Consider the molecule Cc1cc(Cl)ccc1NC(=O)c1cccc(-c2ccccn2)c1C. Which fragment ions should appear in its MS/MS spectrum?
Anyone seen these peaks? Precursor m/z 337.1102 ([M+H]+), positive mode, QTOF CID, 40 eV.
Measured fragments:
MAJOR, > 30 % | 168.0809 [C12H10N+] 196.0761 [C13H10NO+]
MODERATE, 5–30 % | 140.0265 [C7H7ClN+] 167.0733 [C12H9N+] 170.0969 [C12H12N+]
MINOR, ≤ 5 % | 168.0216 [C8H7ClNO+] 337.1108 [C20H18ClN2O+]
CCS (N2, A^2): 188.0
